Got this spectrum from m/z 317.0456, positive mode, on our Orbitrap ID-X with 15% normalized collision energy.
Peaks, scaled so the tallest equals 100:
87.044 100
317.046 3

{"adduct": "[M+H]+", "formula": "C13H14Cl2N2O3", "fragments": "87.044 C4H7O2+", "smiles": "CC1(CC(=O)NN=Cc2c(Cl)cccc2Cl)OCCO1"}
